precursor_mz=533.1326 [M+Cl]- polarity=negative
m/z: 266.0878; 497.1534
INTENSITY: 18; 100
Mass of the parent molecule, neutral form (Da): 498.1627. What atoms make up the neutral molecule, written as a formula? C24H21F3N6O3. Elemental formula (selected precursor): C24H21ClF3N6O3-. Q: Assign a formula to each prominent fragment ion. 497.1534 C24H20F3N6O3-. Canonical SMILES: FC(F)(F)c1cc(-c2cccnc2)nn1-c1ccc(NC(=O)c2ccc(=O)n(CCOCC)c2)nc1. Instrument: Orbitrap ID-X. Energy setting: NCE 20.
